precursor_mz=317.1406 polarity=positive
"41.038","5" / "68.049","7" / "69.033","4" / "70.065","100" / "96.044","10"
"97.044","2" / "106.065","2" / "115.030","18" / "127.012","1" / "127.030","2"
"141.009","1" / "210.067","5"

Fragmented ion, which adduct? [M+H]+. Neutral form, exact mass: 316.1336. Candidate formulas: C16H17FN4O2 (-0.7 ppm), C8H19ClF2N8O (-1.6 ppm), C13H26F2O2S2 (-2.9 ppm), C10H23Cl2FN6 (-3.8 ppm), C9H14F2N10O (+4.2 ppm); 26 CHNOPSFCl formulas within 5 ppm. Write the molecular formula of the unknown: C16H17FN4O2. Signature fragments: 70.065 = pyrrolinium (proline/pyrrolidine immonium). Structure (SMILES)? Cc1ccc(NC(=O)N2CCC(Oc3ncc(F)cn3)C2)cc1. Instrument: Orbitrap ID-X. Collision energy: 60% (normalized).
